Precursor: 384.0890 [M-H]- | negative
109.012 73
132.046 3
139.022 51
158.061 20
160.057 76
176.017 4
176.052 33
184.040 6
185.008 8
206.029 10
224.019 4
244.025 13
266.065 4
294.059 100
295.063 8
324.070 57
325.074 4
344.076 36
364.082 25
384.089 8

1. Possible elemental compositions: C18H18F3NO3S (+0.9 ppm), C17H20ClNO7 (+9.0 ppm), C12H16F4N5O3P (+9.3 ppm); 147 CHNOPSFCl formulas within 10 ppm
2. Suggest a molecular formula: C18H18F3NO3S
3. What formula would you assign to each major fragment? 344.076 C18H15FNO3S-; 324.070 C18H14NO3S-; 176.052 C10H7FNO-; 139.022 C7H7OS-; 109.012 C6H5S-
4. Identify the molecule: N-{[4-methyl-2-(2,2,2-trifluoroethoxy)phenyl]methyl}-4H,6H,7H-thieno[3,2-c]pyran-2-carboxamide
5. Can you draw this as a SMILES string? Cc1ccc(CNC(=O)c2cc3c(s2)CCOC3)c(OCC(F)(F)F)c1
6. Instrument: Bruker timsTOF Pro 2
7. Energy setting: 20/40/60 eV combined
8. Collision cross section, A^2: 191.4
